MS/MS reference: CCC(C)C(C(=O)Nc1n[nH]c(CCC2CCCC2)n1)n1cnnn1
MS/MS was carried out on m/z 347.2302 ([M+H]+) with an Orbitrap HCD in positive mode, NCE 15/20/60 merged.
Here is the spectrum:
abundant: [86.0963 / 206.1401 / 304.2134]
less abundant: [69.0698 / 181.1449 / 276.2185 / 291.2294 / 319.2244]
low abundance: [44.0495 / 84.0807 / 123.0540 / 136.0619 / 140.0568 / 150.0775 / 164.0932 / 274.2031]
